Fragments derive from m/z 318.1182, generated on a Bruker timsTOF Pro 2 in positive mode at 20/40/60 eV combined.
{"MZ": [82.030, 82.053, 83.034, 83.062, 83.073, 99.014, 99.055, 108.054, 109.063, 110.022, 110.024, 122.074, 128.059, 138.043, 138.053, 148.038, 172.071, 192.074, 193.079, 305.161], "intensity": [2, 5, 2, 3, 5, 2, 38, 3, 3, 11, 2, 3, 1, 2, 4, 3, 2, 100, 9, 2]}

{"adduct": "[M+H]+", "candidate_formulas": "C9H24ClN5OS2 (-0.5 ppm), C12H14F3N5O2 (+3.0 ppm), C14H20FNO4S (+3.8 ppm), C9H21ClFN5O2S (+6.5 ppm), C7H12F5N9 (-8.4 ppm); 46 CHNOPSFCl formulas within 10 ppm", "formula": "C12H14F3N5O2", "smiles": "Cc1cc(NC(=O)C(C)Nc2cnn(CC(F)(F)F)c2)on1"}
